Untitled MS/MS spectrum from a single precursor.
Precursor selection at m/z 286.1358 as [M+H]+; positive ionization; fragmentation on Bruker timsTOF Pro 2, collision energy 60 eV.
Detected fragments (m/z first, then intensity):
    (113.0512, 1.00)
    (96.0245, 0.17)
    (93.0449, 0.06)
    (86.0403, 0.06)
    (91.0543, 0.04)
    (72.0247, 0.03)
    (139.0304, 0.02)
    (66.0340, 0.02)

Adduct [M+H]+ -> M = 286.1358 - 1.0073 = 285.1285 Da
Taking C16H16FN3O from the 21 candidates at 10 ppm (+2.7 ppm error, RDBE 10).
Explained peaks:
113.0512 C5H6FN2+, loss of C11H11NO
96.0245 C5H3FN+, loss of C11H14N2O
93.0449 C5H5N2+, loss of C11H12FNO
91.0543 C7H7+, loss of C9H10FN3O; benzyl/tropylium
Pretty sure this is O=C(NCC1CC1c1ccccc1)Nc1ccncc1F - formula checks out as C16H16FN3O.
